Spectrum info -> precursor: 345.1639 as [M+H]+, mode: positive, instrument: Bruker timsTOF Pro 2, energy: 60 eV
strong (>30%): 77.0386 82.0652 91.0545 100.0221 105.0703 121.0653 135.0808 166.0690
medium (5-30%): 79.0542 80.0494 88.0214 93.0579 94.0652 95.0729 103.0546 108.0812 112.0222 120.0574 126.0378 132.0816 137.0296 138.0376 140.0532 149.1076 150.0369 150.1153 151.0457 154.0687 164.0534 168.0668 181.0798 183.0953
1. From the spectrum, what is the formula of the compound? C19H24N2O2S
2. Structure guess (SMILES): c1c(CCC(=O)N2CCC(c3nc(C)cs3)CC2)cccc1OC
